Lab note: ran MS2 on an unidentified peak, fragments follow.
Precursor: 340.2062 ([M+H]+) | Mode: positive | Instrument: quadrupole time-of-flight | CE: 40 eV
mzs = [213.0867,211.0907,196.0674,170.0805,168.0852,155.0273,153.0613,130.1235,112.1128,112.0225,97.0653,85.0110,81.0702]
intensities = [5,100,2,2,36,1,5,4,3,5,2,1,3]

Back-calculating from [M+H]+, 340.2062 - 1.0073 yields a neutral mass of 339.1989 Da.
Neutral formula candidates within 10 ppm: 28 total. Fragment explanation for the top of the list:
C17H29N3O2S +2.6 ppm, 96%
C15H31FNO4P +4.3 ppm, 68%
C14H27F2N3O4 +5.8 ppm, 93%
C19H30ClNO2 +7.1 ppm, 68%
C18H30NO3P +7.6 ppm, 68%
C17H29N3O2S or C14H27F2N3O4? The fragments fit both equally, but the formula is C17H29N3O2S (+2.6 ppm, RDBE 5).
Working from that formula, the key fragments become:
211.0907 C10H15N2OS+, loss of C7H15NO
168.0852 C9H14NS+, loss of C8H16N2O2
153.0613 C8H11NS+, loss of C9H19N2O2
130.1235 C7H16NO+, loss of C10H14N2OS
112.0225 C5H6NS+, loss of C12H24N2O2
ID: CN(CC1CCCC1O)C(=O)NCCc1csc(C(C)(C)C)n1  FORMULA: C17H29N3O2S
